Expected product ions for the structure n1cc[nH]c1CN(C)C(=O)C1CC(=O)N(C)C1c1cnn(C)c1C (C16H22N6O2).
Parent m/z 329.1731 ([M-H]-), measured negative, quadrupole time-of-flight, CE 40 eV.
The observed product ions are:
84.0465:19 105.0455:6 112.0403:100 135.0931:60 161.0721:50 192.1142:20 249.1353:7
CCS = 176.2
